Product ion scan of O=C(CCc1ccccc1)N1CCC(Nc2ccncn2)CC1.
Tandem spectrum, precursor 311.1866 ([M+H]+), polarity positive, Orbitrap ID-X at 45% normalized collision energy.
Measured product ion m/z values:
55.0540 4 C4H7+
56.0492 10 C3H6N+
84.0804 100 C5H10N+
96.0552 50 C4H6N3+
105.0695 19 C8H9+
108.0553 4 C5H6N3+
179.1289 9 C9H15N4+
216.1383 3 C14H18NO+
311.1866 7 C18H23N4O+
